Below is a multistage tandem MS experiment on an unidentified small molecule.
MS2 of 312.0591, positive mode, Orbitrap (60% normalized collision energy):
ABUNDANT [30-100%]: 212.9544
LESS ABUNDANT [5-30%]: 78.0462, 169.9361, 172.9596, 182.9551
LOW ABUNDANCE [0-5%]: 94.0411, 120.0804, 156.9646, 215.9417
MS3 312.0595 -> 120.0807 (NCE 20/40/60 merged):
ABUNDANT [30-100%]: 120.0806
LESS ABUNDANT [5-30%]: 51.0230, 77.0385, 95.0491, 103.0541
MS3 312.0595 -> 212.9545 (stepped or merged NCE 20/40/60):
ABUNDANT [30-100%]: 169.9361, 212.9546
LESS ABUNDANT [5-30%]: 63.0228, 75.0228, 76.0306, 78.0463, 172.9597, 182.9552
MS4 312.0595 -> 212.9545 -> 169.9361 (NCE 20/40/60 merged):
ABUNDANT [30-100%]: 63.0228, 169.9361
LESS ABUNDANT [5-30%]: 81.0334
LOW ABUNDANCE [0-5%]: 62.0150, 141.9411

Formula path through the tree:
C14H19BrNO2+ -(C6H9BrO2)-> C8H10N+
C14H19BrNO2+ -(C6H13N)-> C8H6BrO2+ -(C2H3O)-> C6H3BrO+
How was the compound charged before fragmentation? [M+H]+
Elemental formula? C14H18BrNO2
Annotation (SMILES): c1(C(=O)N2CCCCCC2)cc(Br)ccc1OC
